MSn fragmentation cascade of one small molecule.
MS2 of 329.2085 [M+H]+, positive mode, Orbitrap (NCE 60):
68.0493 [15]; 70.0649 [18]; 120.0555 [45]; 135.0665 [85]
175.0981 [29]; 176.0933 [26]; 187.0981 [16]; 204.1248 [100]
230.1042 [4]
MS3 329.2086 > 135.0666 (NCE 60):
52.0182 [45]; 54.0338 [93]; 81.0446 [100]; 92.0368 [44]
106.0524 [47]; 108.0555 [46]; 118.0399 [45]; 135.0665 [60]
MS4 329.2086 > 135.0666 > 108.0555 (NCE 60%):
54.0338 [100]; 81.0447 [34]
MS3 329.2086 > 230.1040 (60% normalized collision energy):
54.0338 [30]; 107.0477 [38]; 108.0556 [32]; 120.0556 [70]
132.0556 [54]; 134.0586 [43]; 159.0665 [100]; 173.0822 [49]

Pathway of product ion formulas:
C17H25N6O+ -(C11H18N2O)-> C6H7N4+ -(CHN)-> C5H6N3+
C17H25N6O+ -(C6H13N)-> C11H12N5O+
1. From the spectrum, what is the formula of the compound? C17H24N6O
2. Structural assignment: CC1CCCC1NC(=O)N1CCC(Nc2ccc3nccn3n2)C1
